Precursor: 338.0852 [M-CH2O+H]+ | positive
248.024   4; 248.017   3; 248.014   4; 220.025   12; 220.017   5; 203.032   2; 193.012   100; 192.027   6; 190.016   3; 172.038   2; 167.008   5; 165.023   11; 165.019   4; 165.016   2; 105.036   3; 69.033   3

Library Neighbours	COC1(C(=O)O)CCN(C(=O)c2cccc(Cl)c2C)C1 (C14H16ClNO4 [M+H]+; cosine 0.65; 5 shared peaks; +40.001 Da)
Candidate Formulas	C17H18FNO5S (-1.3 ppm), C11H14N9O4P (-5.9 ppm), C17H21NO4S2 (-7.4 ppm); 121 CHNOPSFCl formulas within 10 ppm
Formula	C17H18FNO5S
Rdbe	9
Smiles	C1OCCC1(NC(=O)c1sc2cccc(F)c2c1COC)C(=O)OC
Instrument	Bruker timsTOF Pro 2
Collision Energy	40 eV
Ccs	172.2
